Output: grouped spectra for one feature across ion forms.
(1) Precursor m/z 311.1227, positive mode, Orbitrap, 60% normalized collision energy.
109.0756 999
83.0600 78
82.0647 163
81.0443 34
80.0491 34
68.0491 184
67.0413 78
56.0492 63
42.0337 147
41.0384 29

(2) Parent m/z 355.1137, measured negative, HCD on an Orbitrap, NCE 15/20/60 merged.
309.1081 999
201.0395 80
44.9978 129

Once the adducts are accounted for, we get 310.1154 from 311.1227 as [M+H]+; 310.1155 from 355.1137 as [M+HCOO]-.
Anyone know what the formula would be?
C13H13F3N6
Fragment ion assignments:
from the [M+H]+ precursor, 109.0756 C6H9N2+; 83.0600 C4H7N2+; 81.0443 C4H5N2+; 80.0491 C5H6N+; 42.0337 C2H4N+
Elucidated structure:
Cn1cc(CCNc2nccn3nc(C(F)(F)F)cc23)cn1
